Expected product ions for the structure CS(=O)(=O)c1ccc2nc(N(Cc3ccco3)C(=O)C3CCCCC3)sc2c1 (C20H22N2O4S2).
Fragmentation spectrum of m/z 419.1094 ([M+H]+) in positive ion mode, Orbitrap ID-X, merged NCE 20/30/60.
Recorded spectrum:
{"masses": [81.0334, 53.0386, 83.0855, 309.0366, 55.0543, 419.1094, 212.1196], "heights": [100, 9, 8, 8, 4, 3, 2], "assignment": ["C5H5O+", "C4H5+", "C6H11+", "C13H13N2O3S2+", "C4H7+", "C20H23N2O4S2+", ""]}
